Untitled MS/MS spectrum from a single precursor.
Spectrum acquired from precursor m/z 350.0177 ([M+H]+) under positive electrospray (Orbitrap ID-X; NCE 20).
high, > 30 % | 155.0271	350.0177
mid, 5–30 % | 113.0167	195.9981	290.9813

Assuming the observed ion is [M+H]+, M is 350.0177 - 1.0073 = 349.0104 Da.
Only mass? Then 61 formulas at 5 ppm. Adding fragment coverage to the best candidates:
C13H8FN5O2S2 +0.2 ppm, 100%
C14H12N3O2PS2 -1.2 ppm, 100%
C15H12ClN3OS2 -1.7 ppm, 100%
C15H12ClN3OS2 and C13H8FN5O2S2 tie on the fragments. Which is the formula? C15H12ClN3OS2 (-1.7 ppm, RDBE 11).
Peak-by-peak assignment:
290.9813 C13H8ClN2S2+, loss of C2H5NO
195.9981 C9H7ClNS+, loss of C6H6N2OS
155.0271 C6H7N2OS+, loss of C9H6ClNS
113.0167 C4H5N2S+, loss of C11H8ClNOS
Pieces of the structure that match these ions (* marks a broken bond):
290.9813 *c1nc(CSc2ccnc3cc(Cl)ccc23)cs1
195.9981 *Sc1ccnc2cc(Cl)ccc12
155.0271 *Cc1csc(NC(C)=O)n1
113.0167 *Cc1csc(N*)n1
Annotated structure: N-(4-{[(7-chloroquinolin-4-yl)sulfanyl]methyl}-1,3-thiazol-2-yl)acetamide (C15H12ClN3OS2), CC(=O)Nc1nc(CSc2ccnc3cc(Cl)ccc23)cs1
